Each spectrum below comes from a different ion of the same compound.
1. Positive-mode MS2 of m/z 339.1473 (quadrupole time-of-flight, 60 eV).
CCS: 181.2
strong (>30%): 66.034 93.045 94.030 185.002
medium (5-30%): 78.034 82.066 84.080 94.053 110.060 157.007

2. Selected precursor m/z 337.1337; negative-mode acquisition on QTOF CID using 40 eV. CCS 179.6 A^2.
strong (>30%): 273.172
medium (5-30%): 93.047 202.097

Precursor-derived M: 338.1400 from 339.1473 as [M+H]+, 338.1410 from 337.1337 as [M-H]-.
Write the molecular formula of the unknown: C15H22N4O3S
Fragmentation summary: from the [M+H]+ precursor, 185.002 C6H5N2O3S+; 157.007 C5H5N2O2S+; 110.060 C6H8NO+; 93.045 C5H5N2+; 66.034 C4H4N+
What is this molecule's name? 4-[3-(pyrrolidin-1-yl)piperidine-1-carbonyl]pyridine-2-sulfonamide
Top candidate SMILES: NS(=O)(=O)c1cc(C(=O)N2CCCC(N3CCCC3)C2)ccn1
